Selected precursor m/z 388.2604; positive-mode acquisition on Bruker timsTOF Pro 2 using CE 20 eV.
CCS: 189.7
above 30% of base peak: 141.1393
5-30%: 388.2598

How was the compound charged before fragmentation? [M+H]+
Give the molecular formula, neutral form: C22H33N3O3
Precursor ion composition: C22H34N3O3+
Determine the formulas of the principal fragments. 141.1393 C8H17N2+
Functional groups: methoxy, tertiary amine, urea, benzene ring, piperidine, piperazine
Q: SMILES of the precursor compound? COc1ccc(C2(CNC(=O)N3CCN4CCCCC4C3)CCOCC2)cc1
Identified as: N-{[4-(4-methoxyphenyl)oxan-4-yl]methyl}-octahydro-1H-pyrido[1,2-a]pyrazine-2-carboxamide
